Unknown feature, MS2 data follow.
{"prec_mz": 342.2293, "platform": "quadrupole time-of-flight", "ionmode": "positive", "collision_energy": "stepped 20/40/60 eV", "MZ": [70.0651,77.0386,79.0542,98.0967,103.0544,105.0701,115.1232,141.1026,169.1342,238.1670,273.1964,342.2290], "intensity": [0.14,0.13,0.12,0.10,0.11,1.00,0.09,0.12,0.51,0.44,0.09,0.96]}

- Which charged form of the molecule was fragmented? [M+H]+
- Elemental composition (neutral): C19H27N5O
- rdbe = 9
- Groups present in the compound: amide; tertiary amine; benzene ring; pyrrolidine
- Predicted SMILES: CCN(C(=O)CCn1ccnn1)C1CCN(C(C)c2ccccc2)C1
